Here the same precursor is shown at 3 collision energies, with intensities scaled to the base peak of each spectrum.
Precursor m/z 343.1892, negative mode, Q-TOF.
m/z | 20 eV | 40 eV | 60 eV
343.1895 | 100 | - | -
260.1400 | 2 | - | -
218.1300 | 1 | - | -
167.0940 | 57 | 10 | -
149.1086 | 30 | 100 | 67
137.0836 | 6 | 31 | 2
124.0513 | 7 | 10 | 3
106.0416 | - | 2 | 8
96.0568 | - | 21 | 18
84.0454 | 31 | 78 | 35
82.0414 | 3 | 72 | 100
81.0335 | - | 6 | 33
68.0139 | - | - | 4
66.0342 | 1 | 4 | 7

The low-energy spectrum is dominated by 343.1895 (C17H23N6O2-), the high-energy spectrum by 82.0414 (C3H4N3-).
1. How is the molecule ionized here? [M-H]-
2. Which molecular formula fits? C17H24N6O2
3. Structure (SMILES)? Cn1cnnc1C1CN(C(=O)Nc2ccc(C(C)(C)C)nc2)CCO1
4. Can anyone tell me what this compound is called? N-(6-tert-butylpyridin-3-yl)-2-(4-methyl-4H-1,2,4-triazol-3-yl)morpholine-4-carboxamide
